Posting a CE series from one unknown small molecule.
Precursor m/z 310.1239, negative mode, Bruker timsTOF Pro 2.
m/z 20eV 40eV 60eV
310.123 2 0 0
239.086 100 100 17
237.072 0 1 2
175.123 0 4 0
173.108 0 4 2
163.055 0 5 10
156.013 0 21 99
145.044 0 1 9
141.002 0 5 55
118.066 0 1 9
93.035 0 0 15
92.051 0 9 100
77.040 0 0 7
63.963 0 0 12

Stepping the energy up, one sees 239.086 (C11H15N2O2S-) lose its lead to 92.051 (C6H6N-).
Question: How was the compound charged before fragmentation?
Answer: [M-H]-
Question: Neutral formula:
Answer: C14H21N3O3S
Question: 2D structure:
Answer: CCNC(=O)N1CCCC(NS(=O)(=O)c2ccccc2)C1
